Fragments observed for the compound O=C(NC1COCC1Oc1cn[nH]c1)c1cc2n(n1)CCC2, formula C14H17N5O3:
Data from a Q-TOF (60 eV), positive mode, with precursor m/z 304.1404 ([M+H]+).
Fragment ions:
strong (>30%): 135.056
medium (5-30%): 77.039 134.072
weak (<5%): 79.019
